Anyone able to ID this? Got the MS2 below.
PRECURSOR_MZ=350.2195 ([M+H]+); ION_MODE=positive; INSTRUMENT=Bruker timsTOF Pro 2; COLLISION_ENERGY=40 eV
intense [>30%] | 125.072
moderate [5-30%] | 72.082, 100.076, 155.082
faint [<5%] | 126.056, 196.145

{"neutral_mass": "349.2114", "fragments": "155.082 C7H11N2O2+; 125.072 C6H9N2O+; 72.082 C4H10N+", "formula": "C17H27N5O3", "groups": "methoxy, secondary amine, tertiary amine, morpholine, pyrazole", "smiles": "CCN1CCOC(CNCc2cc(COC)on2)C1c1ccnn1C"}
